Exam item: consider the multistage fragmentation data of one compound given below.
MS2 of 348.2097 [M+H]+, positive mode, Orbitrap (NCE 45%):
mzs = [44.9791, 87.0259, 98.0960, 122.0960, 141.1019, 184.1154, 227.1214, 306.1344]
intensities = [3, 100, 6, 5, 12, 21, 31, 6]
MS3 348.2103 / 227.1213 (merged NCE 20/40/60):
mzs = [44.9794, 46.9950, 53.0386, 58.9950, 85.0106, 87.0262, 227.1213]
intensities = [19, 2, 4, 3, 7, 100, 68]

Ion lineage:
C19H30N3OS+, minus C8H11N gives C11H19N2OS+
FORMULA	C19H29N3OS
SMILES	Cc1ccc(NC(=O)NCC2CCN(C3CCSC3)CC2)cc1C
